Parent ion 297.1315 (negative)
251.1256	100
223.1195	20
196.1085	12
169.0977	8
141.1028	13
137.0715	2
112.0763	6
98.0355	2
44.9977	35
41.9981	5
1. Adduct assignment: [M+HCOO]-
2. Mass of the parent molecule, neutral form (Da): 252.1335
3. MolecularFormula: C10H16N6O2
4. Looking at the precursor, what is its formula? C11H17N6O4-
5. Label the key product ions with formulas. 251.1256 C10H15N6O2-, 223.1195 C10H15N4O2-, 169.0977 C8H13N2O2-, 141.1028 C7H13N2O-, 112.0763 C6H10NO-, 41.9981 CNO-
6. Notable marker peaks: 41.9981 = cyanate
7. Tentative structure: CC(C)C1C(=O)NCCN1C(=O)Cn1cnnn1
8. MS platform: Orbitrap ID-X
9. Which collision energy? merged NCE 15/20/60
